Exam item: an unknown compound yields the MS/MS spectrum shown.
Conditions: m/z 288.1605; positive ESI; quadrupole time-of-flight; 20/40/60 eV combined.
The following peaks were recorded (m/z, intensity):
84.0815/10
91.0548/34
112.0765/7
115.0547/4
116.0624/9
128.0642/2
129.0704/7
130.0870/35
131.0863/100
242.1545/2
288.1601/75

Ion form [M+H]+; neutral M computed as 288.1605 - 1.0073 = 287.1532.
The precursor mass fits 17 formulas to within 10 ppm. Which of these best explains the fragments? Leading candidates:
C17H21NO3 +3.8 ppm, 99%
C11H22N5O2P +7.4 ppm, 94%
C10H18FN7O2 +9.1 ppm, 95%
Formula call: C17H21NO3 | +3.8 ppm | RDBE 8
Explained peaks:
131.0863 C10H11+, loss of C7H11NO3
130.0870 C6H12NO2+, loss of C11H10O
129.0704 C10H9+, loss of C7H13NO3
116.0624 C9H8+, loss of C8H14NO3
115.0547 C9H7+, loss of C8H15NO3
112.0765 C6H10NO+, loss of C11H12O2
91.0548 C7H7+, loss of C10H15NO3; benzyl/tropylium
84.0815 C5H10N+, loss of C12H12O3
Bond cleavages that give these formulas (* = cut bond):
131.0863 *C1CCCc2ccccc21
130.0870 *N1CCC(C)(C(=O)O)C1
129.0704 *C1CCCc2ccccc21
116.0624 *CCCc1ccccc1*
The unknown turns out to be 3-methyl-1-(1,2,3,4-tetrahydronaphthalene-1-carbonyl)pyrrolidine-3-carboxylic acid; its formula is C17H21NO3 and its SMILES is CC1(C(=O)O)CCN(C(=O)C2CCCc3ccccc32)C1.
